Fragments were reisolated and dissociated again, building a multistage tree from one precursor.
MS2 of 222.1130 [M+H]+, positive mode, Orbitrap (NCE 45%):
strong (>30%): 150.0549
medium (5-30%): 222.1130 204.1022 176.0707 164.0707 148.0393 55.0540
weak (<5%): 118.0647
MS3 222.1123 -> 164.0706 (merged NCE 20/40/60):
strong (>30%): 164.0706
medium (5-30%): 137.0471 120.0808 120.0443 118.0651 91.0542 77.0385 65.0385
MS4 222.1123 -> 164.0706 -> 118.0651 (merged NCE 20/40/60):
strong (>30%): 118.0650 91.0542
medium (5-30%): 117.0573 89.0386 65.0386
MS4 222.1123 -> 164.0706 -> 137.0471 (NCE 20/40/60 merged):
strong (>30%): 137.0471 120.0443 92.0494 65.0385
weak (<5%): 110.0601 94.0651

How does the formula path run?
C12H16NO3+ -(C3H6O)-> C9H10NO2+ -(CH2O2)-> C8H8N+
C12H16NO3+ -(C3H6O)-> C9H10NO2+ -(C2H3)-> C7H7NO2+
Q: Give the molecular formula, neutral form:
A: C12H15NO3
Q: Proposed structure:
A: O=C(O)c1ccc(N2CCC(O)CC2)cc1
